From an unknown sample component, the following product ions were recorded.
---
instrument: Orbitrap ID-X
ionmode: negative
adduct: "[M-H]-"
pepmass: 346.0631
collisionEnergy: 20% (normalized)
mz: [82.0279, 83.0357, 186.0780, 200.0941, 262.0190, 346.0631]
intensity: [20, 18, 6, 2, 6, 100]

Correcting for [M-H]-, the parent compound comes out at 346.0631 + 1.0073 = 347.0704 Da.
Got 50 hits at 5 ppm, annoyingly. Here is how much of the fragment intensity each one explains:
C16H15Cl2N5 -0.2 ppm, 100%
C10H12F2N7O3P -1.0 ppm, 100%
C7H10F5N9S +1.1 ppm, 100%
C10H13N5O9 -2.7 ppm, 100%
C10H13N5O9 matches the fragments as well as C16H15Cl2N5; still, the formula is C16H15Cl2N5 (-0.2 ppm, RDBE 11).
Main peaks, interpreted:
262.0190 C14H10Cl2N-, loss of C2H4N4
186.0780 C9H8N5-, loss of C7H6Cl2
83.0357 C2H3N4-, loss of C14H11Cl2N
82.0279 C2H2N4-, loss of C14H12Cl2N
Parts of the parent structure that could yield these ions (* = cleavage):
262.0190 *Cc1ccc(NCc2c(Cl)cccc2Cl)cc1
186.0780 *Nc1ccc(CNc2ncn[nH]2)cc1
83.0357 *Nc1ncn[nH]1
82.0279 *Nc1ncn[nH]1
Correct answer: Clc1cccc(Cl)c1CNc1ccc(CNc2ncn[nH]2)cc1 with formula C16H15Cl2N5
